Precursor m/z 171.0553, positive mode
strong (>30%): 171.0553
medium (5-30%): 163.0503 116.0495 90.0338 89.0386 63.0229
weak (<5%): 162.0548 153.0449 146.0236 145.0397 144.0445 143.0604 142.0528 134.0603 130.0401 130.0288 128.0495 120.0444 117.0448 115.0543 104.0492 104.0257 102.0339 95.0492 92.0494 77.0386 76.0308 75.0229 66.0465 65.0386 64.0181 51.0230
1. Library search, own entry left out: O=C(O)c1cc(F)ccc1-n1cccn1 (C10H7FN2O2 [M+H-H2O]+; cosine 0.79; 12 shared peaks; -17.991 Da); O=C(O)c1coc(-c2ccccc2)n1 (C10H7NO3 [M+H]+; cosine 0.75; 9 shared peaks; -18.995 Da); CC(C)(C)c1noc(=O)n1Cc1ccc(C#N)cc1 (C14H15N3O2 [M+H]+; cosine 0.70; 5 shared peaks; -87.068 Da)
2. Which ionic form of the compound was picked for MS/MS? [M+H-H2O]+
3. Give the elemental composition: C10H8N2O2
4. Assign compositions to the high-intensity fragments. 128.0495 C9H6N+, 104.0257 C7H4O+, 95.0492 C6H7O+, 89.0386 C7H5+
5. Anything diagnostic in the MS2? 77.0386 = phenyl
6. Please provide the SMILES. O=C(O)c1ccccc1-n1cccn1
7. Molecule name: 2-(1H-pyrazol-1-yl)benzoic acid
8. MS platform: Orbitrap ID-X, MSn scans merged into one pseudo-MS2
9. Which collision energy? NCE 20/40/45/60 merged
